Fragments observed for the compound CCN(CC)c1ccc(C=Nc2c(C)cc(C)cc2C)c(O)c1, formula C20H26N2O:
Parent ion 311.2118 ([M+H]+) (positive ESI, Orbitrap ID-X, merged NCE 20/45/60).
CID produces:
  119.0856 : 5 (C9H11+)
  122.0601 : 2 (C7H8NO+)
  131.0730 : 22 (C9H9N+)
  134.0602 : 4 (C8H8NO+)
  134.0965 : 4 (C9H12N+)
  146.0966 : 11 (C10H12N+)
  150.1278 : 5 (C10H16N+)
  163.0993 : 3 (C10H13NO+)
  166.1228 : 4 (C10H16NO+)
  178.1228 : 37
  267.1493 : 10 (C17H19N2O+)
  311.2119 : 100 (C20H27N2O+)
